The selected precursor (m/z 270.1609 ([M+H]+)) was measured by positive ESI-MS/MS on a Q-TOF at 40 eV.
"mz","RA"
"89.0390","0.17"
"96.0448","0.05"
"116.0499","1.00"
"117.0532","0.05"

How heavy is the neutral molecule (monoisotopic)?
269.1528
Precursor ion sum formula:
C16H20N3O+
Annotate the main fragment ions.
116.0499 C8H6N+, 96.0448 C5H6NO+, 89.0390 C7H5+
Molecular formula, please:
C16H19N3O
Detected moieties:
tertiary amine, nitrile, benzene ring
Molecular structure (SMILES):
CCCN(Cc1ccc(C#N)cc1)Cc1cc(C)no1
